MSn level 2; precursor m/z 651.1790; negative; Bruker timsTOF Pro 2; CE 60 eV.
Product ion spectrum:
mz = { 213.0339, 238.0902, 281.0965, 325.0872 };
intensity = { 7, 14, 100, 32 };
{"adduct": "[2M-H]-", "formula": "C14H18N2O5S", "fragments": "281.0965 C13H17N2O3S-; 238.0902 C12H16NO2S-; 213.0339 C8H9N2O3S-", "smiles": "Cc1ccc(S(=O)(=O)N2CCCC(C(=O)O)C2)cc1C(N)=O"}
